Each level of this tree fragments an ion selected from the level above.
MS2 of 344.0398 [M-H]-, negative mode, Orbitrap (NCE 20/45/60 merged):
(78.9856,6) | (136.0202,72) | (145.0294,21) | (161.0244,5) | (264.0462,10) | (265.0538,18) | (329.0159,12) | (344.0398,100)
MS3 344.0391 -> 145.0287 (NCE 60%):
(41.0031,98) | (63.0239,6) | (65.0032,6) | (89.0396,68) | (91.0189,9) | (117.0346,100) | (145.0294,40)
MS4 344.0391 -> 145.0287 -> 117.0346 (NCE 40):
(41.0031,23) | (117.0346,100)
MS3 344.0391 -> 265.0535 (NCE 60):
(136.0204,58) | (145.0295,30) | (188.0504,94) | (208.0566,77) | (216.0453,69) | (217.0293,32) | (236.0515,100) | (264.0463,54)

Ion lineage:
C17H11FNO4S- -(C8H6FNO2S)-> C9H5O2- -(CO)-> C8H5O-
C17H11FNO4S- -(CH3O2S)-> C16H8FNO2-
FORMULA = C17H12FNO4S
SMILES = CS(=O)(=O)c1ccc(Oc2cc(F)cc(C#N)c2)c2c1C(=O)CC2
